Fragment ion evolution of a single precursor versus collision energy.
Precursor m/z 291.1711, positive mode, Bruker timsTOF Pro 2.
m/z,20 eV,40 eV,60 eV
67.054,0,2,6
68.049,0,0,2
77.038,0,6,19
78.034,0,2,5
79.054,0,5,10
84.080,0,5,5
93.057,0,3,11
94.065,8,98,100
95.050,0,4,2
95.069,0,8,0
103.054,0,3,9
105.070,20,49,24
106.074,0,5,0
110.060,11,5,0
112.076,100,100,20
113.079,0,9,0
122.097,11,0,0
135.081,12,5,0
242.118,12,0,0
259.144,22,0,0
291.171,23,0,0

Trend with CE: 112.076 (C6H10NO+) dominant early, 94.065 (C6H8N+) dominant late.
{"adduct": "[M+H]+", "fragments": "259.144 C15H19N2O2+; 242.118 C15H16NO2+; 135.081 C9H11O+; 122.097 C8H12N+; 112.076 C6H10NO+; 110.060 C6H8NO+; 105.070 C8H9+; 94.065 C6H8N+", "formula": "C16H22N2O3", "smiles": "COCc1cccc(CNC(=O)C2CC3OCCC3N2)c1"}
